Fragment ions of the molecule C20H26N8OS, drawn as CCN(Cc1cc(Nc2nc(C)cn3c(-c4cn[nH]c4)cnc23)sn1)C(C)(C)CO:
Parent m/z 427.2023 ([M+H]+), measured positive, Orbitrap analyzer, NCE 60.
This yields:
strong (>30%): 270.0687
medium (5-30%): 198.0776 [C10H8N5+] 232.0657 [C10H10N5S+] 264.0996
weak (<5%): 157.0510 199.0855 215.1043 [C10H11N6+] 216.0883 237.0887 310.0877 [C14H12N7S+]
